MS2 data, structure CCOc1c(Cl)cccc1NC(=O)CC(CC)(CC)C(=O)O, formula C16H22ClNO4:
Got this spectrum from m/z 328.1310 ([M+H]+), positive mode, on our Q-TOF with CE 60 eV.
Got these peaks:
m/e       int %
98.9998   52
108.0441  50
109.0524  73
114.0106  100
142.0057  73
143.0132  98
144.0208  48
170.0011  58
Ion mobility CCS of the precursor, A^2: 174.1
